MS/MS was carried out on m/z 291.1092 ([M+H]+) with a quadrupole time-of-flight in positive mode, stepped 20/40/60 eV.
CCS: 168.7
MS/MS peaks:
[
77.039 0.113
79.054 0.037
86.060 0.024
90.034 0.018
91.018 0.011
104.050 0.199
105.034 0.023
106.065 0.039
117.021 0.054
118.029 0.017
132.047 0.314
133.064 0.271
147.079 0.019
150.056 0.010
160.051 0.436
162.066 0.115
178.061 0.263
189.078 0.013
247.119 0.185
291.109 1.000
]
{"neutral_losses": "CO2 (carbon dioxide) to 247.119", "formula": "C13H14N4O4", "name": "4-(1-methyl-1H-1,2,3-benzotriazole-5-carbonyl)morpholine-3-carboxylic acid", "smiles": "C(=O)(O)C1COCCN1C(=O)c1ccc2c(c1)nnn2C"}
